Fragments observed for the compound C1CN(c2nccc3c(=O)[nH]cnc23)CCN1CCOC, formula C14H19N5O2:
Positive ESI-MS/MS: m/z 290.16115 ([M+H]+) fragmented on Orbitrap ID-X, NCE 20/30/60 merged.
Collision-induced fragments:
mz_values = [70.06476, 72.08055, 102.09103, 109.07575, 110.09611, 119.02377, 134.07093, 136.08684, 145.02828, 148.05029, 162.06600, 163.06123, 182.09249, 189.07710, 204.07703, 215.09311, 219.16077, 258.12408, 290.16139]
intensity_values = [61, 35, 37, 57, 29, 39, 29, 28, 36, 71, 147, 29, 37, 1000, 33, 28, 176, 65, 365]
label = ["C4H8N+", "C4H10N+", "C5H12NO+", "C6H9N2+", "C7H12N+", "", "", "", "", "C7H6N3O+", "", "C7H7N4O+", "", "C9H9N4O+", "", "C11H11N4O+", "", "", "C14H20N5O2+"]
